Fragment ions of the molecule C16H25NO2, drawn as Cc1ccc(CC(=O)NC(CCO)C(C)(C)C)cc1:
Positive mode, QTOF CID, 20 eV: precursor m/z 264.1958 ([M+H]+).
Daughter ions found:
150.092=100 C9H12NO+
264.196=84 C16H26NO2+
246.186=58 C16H24NO+
132.139=54 C7H18NO+
97.101=50 C7H13+
105.070=45 C8H9+
86.097=10 C5H12N+
114.128=9 C7H16N+
115.112=7 C7H15O+
69.070=4 C5H9+
218.153=3 C14H20NO+
